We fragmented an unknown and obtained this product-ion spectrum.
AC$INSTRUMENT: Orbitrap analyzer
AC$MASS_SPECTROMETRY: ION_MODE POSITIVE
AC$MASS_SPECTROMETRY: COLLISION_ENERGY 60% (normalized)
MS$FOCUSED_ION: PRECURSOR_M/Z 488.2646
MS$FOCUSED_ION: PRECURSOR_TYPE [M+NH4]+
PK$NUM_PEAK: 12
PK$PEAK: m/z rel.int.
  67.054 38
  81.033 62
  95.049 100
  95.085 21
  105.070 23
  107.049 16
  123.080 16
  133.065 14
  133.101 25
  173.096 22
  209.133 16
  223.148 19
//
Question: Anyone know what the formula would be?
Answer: C27H34O7
Question: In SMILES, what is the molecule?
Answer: O=C1CC2OC34CC(=O)OC(c5ccoc5)C3(C)CCC(C4=C)C2(C)C(CC(=O)OC)C1(C)C
Question: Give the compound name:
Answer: Methyl angolensate
Question: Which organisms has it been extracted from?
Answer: Swietenia mahagoni, Khaya senegalensis, Entandrophragma angolense, Xylocarpus granatum, among others
